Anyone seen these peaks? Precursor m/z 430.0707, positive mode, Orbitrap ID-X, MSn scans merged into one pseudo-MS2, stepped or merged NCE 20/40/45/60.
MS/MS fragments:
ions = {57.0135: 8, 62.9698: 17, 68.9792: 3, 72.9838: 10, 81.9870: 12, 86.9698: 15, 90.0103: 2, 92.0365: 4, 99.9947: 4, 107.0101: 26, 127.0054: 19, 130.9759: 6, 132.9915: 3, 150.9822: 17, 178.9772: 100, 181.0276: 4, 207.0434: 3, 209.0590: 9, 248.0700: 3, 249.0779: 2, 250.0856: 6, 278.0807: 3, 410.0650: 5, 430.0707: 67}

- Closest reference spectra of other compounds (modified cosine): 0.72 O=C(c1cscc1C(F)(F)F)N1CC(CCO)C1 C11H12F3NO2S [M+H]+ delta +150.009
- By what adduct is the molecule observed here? [M+H]+
- What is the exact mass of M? 429.0638
- Candidate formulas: C25H13F2NO2S (-0.2 ppm), C17H15ClF3N5OS (-0.9 ppm), C13H21Cl2N5O5S (-1.4 ppm), C13H18Cl2FN5O6 (+3.7 ppm), C17H12FN7O4S (-5.0 ppm); 135 CHNOPSFCl formulas within 5 ppm
- Which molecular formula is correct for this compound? C17H15ClF3N5OS
- Best-matching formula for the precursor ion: C17H16ClF3N5OS+
- What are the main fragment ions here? 410.0650 C17H15ClF2N5OS+, 250.0856 C11H13ClN5+, 209.0590 C9H10ClN4+, 181.0276 C7H6ClN4+, 178.9772 C6H2F3OS+, 150.9822 C5H2F3S+, 130.9759 C5HF2S+, 81.9870 C4H2S+
- Chemical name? 1-{6-CHLORO-[1,2,4]TRIAZOLO[4,3-A]PYRIDIN-3-YL}-4-[5-(TRIFLUOROMETHYL)THIOPHENE-2-CARBONYL]-1,4-DIAZEPANE
- Best-matching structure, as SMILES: O=C(c1ccc(C(F)(F)F)s1)N1CCCN(c2nnc3ccc(Cl)cn23)CC1
